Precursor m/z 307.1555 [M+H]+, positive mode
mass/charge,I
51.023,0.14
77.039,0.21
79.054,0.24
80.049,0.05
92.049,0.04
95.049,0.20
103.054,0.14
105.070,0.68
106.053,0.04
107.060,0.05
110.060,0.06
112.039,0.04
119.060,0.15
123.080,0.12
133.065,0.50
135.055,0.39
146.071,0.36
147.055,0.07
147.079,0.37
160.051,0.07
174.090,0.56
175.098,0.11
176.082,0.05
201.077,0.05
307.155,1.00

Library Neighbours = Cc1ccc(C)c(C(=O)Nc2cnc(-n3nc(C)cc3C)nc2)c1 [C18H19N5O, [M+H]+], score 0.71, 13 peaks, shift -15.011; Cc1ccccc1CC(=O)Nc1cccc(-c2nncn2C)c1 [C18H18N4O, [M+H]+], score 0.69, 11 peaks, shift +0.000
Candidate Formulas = C18H18N4O (+0.5 ppm), C10H19F5N4O (+1.0 ppm), C12H23ClF4N2 (-1.2 ppm), C18H26S2 (+2.1 ppm); 14 CHNOPSFCl formulas within 5 ppm
Formula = C18H18N4O
Fragments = 174.090 C9H10N4+, 133.065 C9H9O+, 105.070 C8H9+
Smiles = c1cc(C)c(C(=O)Nc2ccc(-n3ccnc3C)nc2)cc1C
Instrument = Orbitrap ID-X, MSn scans merged into one pseudo-MS2
Collision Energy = merged NCE 20/40/60
